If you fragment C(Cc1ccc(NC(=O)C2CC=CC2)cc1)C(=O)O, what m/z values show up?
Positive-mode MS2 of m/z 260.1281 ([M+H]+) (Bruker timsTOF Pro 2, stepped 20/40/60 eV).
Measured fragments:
dominant (over 30%): 106.0654	118.0654	192.0662	200.1078
intermediate (5 to 30%): 67.0544	77.0387	91.0541	103.0544	107.0493	122.0604	132.0447	146.0605	164.0707	174.0550	242.1185	260.1291
CCS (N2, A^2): 163.8
